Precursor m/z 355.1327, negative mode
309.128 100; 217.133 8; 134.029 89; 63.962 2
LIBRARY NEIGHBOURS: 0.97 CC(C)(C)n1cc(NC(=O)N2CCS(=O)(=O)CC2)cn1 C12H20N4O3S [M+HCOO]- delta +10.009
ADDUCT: [M+HCOO]-
NEUTRAL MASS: 310.1351
FORMULA: C15H22N2O3S
SMILES: O=C(NC(C)c1ccc(CC)cc1)N1CCS(=O)(=O)CC1
INSTRUMENT: Bruker timsTOF Pro 2
COLLISION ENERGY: 20 eV
CCS: 256.1
